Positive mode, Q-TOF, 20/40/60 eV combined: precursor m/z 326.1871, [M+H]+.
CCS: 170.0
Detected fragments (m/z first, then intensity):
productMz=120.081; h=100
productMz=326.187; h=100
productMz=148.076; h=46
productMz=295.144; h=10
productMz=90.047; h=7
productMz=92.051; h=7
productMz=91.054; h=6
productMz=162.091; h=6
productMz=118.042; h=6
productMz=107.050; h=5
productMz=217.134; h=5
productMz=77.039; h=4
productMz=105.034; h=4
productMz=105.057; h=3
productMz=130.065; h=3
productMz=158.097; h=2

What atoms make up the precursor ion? C19H24N3O2+. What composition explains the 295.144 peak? C18H19N2O2+. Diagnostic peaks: 105.034 = benzoyl; 91.054 = benzyl/tropylium; 77.039 = phenyl. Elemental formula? C19H23N3O2. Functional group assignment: amide; secondary amine; benzene ring; pyridine. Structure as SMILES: CNC(=O)c1ccc(CNC2CCCOC2c2ccncc2)cc1.
